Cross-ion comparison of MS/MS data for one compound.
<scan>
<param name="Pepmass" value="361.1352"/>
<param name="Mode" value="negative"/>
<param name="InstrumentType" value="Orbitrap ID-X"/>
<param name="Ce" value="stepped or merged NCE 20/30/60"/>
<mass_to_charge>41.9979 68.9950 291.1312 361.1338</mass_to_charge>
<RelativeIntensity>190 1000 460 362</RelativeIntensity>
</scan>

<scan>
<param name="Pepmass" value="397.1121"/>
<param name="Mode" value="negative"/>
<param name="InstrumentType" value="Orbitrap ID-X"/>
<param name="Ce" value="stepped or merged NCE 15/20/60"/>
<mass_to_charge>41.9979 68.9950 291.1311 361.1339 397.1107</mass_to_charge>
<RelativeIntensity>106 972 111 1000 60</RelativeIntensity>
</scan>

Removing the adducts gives 362.1425 from 361.1352 as [M-H]-; 362.1427 from 397.1121 as [M+Cl]-.
State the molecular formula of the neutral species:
C14H20F6N2O2
Fragment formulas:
from the [M-H]- precursor, 291.1312 C11H17F6N2-; 41.9979 CNO-
Canonical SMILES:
CC1(C)CC(NC(=O)C(F)(F)F)CC(C)(CNC(=O)C(F)(F)F)C1
